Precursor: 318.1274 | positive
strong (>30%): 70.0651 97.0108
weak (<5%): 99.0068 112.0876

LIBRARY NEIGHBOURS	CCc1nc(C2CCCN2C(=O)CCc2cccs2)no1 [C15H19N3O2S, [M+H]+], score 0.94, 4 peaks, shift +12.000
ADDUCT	[M+H]+
NEUTRAL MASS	317.1198
CANDIDATE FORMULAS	C11H22F2NO5P (-0.8 ppm), C16H19N3O2S (+1.0 ppm), C18H20ClNO2 (+5.9 ppm); 48 CHNOPSFCl formulas within 10 ppm
FORMULA	C16H19N3O2S
FRAGMENTS	112.0876 C5H10N3+; 97.0108 C5H5S+; 70.0651 C4H8N+
SMILES	s1cccc1CCC(=O)N1CCCC1c1noc(C2CC2)n1
INSTRUMENT	Bruker timsTOF Pro 2
COLLISION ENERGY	40 eV
CCS	166.5
